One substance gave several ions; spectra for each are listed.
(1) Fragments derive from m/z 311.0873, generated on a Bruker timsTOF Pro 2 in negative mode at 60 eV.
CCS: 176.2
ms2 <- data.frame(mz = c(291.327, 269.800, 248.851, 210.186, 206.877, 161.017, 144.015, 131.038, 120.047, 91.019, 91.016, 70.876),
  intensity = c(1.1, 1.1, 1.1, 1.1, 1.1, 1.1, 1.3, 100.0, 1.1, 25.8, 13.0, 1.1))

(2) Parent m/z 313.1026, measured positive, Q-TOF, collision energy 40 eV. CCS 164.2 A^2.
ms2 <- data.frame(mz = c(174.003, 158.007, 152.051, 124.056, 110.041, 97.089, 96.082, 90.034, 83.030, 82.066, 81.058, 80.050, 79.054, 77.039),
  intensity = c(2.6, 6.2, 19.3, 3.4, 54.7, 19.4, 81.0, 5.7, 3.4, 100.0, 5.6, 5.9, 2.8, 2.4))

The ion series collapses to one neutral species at 312.0946 from 311.0873 as [M-H]-; 312.0953 from 313.1026 as [M+H]+.
1. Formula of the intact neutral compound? C14H17FN2O3S
2. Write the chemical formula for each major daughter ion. from the [M+H]+ precursor, 152.051 C8H7FNO+; 110.041 C6H5FN+; 97.089 C6H11N+; 96.082 C6H10N+; 82.066 C5H8N+
3. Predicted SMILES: O=S(=O)(c1ccc(F)c(NC(C)=O)c1)N1CCCC2CC21
